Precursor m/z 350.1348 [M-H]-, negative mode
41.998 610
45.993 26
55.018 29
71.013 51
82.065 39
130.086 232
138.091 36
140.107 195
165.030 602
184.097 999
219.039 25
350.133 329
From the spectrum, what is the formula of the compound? C16H21N3O6
Main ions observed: 184.097 C9H14NO3-, 165.030 C7H5N2O3-, 140.107 C8H14NO-, 130.086 C6H12NO2-, 41.998 CNO-
Please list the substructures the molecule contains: carboxylic acid, amide, nitro, benzene ring
Annotation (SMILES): O=[N+]([O-])c1ccc(C(=O)NCCC(=O)NC(CC(C)C)C(=O)O)cc1
Instrument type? Orbitrap ID-X
Which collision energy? NCE 20/30/60 merged
